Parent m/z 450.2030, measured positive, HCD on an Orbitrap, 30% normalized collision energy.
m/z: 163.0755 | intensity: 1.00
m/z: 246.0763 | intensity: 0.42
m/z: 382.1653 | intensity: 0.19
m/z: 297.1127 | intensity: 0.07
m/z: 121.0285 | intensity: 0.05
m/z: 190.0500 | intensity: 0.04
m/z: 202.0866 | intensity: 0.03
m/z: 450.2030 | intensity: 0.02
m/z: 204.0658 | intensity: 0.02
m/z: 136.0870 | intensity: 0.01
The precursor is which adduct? [M+H]+
Give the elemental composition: C25H27N3O5
Fragment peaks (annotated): 382.1653 C22H24NO5+, 246.0763 C13H12NO4+, 163.0755 C10H11O2+
Canonical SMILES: CCCOc1ccc(C(O)=C2C(=O)C(=O)N(CCCn3ccnc3)C2c2ccc(C)o2)cc1
